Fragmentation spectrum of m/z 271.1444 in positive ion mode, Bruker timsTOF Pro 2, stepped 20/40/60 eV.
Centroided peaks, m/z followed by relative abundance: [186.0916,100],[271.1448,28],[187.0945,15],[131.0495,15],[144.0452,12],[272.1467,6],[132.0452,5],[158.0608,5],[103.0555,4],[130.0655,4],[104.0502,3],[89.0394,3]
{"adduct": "[M+H-H2O]+", "candidate_formulas": "C16H20N2O3 (+1.0 ppm), C14H25O4P (-4.7 ppm), C15H25ClO3 (-5.3 ppm); 20 CHNOPSFCl formulas within 10 ppm", "formula": "C16H20N2O3", "fragments": "186.0916 C12H12NO+; 158.0608 C10H8NO+; 144.0452 C9H6NO+; 132.0452 C8H6NO+; 131.0495 C9H7O+; 130.0655 C9H8N+; 103.0555 C8H7+", "smiles": "O=C(NC1CC1)C1CCCN1C(=O)Cc1ccccc1O"}
